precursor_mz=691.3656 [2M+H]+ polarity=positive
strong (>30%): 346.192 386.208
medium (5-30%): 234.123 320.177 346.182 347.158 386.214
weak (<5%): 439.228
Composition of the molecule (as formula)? C17H23N5O3. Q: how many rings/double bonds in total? 9. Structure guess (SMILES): CCN1C(=O)CCC(C(=O)N(C)Cc2ccon2)C1c1cnn(C)c1. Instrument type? Bruker timsTOF Pro 2. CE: 20 eV. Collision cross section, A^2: 258.3.
